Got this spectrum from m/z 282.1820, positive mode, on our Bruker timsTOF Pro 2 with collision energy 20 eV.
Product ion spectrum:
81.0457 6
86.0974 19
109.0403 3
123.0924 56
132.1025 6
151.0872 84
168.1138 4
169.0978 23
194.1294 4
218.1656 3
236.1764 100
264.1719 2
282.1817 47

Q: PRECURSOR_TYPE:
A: [M+H]+
Q: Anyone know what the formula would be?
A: C14H23N3O3
Q: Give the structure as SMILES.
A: CCC(C)C(NC(=O)Cc1ccn(C(C)C)n1)C(=O)O
